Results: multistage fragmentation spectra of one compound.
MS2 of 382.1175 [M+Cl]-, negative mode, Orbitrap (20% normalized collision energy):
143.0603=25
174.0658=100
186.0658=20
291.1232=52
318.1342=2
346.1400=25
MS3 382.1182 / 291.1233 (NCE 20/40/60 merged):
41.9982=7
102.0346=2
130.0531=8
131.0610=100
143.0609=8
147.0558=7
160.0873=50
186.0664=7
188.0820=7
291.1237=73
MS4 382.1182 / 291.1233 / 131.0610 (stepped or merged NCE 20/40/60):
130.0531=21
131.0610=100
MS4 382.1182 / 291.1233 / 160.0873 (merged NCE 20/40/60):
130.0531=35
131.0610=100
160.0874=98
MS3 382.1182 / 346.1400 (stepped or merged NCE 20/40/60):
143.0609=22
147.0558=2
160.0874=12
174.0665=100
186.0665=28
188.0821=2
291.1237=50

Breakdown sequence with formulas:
C18H17ClN7O-, minus ClH gives C18H16N7O-
formula	C18H17N7O
smiles	O=C(NCCc1nc2ccccc2[nH]1)C(c1ccccc1)n1cnnn1
